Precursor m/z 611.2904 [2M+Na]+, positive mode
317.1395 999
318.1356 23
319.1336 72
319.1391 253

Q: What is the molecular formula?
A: C16H23ClN2O
Q: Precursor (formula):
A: C32H46Cl2N4NaO2+
Q: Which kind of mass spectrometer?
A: Bruker timsTOF Pro 2
Q: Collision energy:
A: 40 eV
Q: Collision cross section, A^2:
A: 239.0
